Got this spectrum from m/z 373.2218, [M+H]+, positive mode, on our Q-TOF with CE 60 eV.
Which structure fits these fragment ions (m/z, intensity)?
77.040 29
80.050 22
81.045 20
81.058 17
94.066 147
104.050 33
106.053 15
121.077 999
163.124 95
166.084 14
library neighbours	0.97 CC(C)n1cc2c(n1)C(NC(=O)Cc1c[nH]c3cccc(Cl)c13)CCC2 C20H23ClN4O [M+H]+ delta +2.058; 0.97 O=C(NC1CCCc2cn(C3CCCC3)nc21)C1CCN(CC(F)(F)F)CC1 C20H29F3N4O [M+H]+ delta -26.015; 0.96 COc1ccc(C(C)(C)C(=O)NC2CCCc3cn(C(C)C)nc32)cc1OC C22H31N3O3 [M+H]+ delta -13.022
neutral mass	372.2137
formula	C18H27F3N4O
smiles	CC(C)n1cc2c(n1)C(NC(=O)C1CCN(CC(F)(F)F)CC1)CCC2
